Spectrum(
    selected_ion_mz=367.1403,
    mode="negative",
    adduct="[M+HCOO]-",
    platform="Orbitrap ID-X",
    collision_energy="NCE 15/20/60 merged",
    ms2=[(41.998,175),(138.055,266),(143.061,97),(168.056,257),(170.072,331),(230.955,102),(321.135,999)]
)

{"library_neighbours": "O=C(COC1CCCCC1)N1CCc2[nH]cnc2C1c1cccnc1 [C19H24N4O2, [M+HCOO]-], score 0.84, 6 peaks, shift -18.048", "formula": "C18H18N4O2", "groups": "amide; pyridine; furan; imidazole", "smiles": "Cc1cc(C(=O)N2CCc3[nH]cnc3C2c2cccnc2)oc1C"}
